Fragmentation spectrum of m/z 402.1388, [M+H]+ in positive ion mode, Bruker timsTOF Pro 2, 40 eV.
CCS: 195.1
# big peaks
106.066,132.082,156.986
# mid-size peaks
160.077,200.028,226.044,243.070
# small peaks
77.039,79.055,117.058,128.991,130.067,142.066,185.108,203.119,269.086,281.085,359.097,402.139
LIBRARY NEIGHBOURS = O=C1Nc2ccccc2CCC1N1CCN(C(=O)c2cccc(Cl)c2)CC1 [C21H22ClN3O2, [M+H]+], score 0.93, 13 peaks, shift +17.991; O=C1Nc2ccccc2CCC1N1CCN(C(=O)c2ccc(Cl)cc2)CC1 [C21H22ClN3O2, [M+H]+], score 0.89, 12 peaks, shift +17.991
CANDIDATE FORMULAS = C12H24ClN5O8 (+0.5 ppm), C14H20F5N5OS (+1.6 ppm), C21H21ClFN3O2 (+2.2 ppm), C15H20FN5O7 (-7.9 ppm); 134 CHNOPSFCl formulas within 10 ppm
FORMULA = C21H21ClFN3O2
SMILES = O=C1Nc2ccccc2CCC1N1CCN(C(=O)c2c(F)cccc2Cl)CC1
